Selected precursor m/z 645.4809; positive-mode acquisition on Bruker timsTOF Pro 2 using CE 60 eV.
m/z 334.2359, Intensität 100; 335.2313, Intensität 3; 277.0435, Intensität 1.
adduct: [2M+Na]+
formula: C18H33NO3
fragments: 334.2359 C18H33NNaO3+
